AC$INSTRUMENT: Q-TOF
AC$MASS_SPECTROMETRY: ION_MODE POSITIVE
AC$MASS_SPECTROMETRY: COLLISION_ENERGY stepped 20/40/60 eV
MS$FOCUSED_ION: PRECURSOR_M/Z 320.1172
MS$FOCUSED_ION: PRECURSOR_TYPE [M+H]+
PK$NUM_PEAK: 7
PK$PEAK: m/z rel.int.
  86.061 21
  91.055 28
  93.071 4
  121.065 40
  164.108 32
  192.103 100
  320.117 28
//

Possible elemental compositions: C12H19FN3O4P (+0.6 ppm), C9H18ClN9S (+1.5 ppm), C16H18ClN3O2 (+3.7 ppm), C19H14FN3O (-6.8 ppm); 52 CHNOPSFCl formulas within 10 ppm. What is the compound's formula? C16H18ClN3O2. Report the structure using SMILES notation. CN(C)C(=O)COc1ccccc1CNc1cc(Cl)ccn1. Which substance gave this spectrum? 2-(2-{[(4-chloropyridin-2-yl)amino]methyl}phenoxy)-N,N-dimethylacetamide.
